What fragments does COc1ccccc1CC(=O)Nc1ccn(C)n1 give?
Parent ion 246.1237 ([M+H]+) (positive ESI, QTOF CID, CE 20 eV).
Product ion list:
98.0715(100)(C4H8N3+) 121.0651(68)(C8H9O+) 246.1248(11)(C13H16N3O2+) 91.0542(7)(C7H7+) 228.1138(3)(C13H14N3O+) 93.0699(2)(C7H9+)
Collision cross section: 154.1
